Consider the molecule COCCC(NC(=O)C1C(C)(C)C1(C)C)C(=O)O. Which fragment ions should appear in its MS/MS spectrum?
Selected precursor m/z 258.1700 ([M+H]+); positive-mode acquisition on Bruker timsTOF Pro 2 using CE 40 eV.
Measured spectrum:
- Major: 125.097, 97.102
- Moderate: 83.086
- Minor: 69.071, 110.071
CCS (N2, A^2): 162.2
